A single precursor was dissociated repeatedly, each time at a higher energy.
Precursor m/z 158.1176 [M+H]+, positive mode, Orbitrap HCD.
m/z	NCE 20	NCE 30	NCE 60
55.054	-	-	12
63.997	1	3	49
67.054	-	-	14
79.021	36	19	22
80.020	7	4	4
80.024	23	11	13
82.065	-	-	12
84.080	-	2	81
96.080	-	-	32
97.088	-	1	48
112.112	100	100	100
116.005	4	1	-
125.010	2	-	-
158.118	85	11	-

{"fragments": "112.112 C7H14N+, 97.088 C6H11N+, 96.080 C6H10N+, 84.080 C5H10N+, 82.065 C5H8N+, 67.054 C5H7+, 55.054 C4H7+", "formula": "C8H15NO2", "smiles": "CC1(C)CCCNC1C(=O)O"}
